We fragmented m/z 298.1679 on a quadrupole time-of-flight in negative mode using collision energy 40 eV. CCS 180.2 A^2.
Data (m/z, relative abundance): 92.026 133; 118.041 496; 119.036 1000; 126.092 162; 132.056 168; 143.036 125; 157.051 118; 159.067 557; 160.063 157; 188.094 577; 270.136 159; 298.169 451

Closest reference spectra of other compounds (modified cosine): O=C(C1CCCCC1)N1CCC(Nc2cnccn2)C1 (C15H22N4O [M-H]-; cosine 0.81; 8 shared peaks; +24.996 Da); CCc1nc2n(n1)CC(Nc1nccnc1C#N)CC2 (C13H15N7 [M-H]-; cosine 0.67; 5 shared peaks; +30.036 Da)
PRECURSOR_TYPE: [M-H]-
Exact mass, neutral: 299.1746
Formula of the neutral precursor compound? C16H21N5O
Annotated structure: N#Cc1cnc(NC2CCN(C(=O)C3CCCCC3)C2)cn1
Compound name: 5-[(1-cyclohexanecarbonylpyrrolidin-3-yl)amino]pyrazine-2-carbonitrile
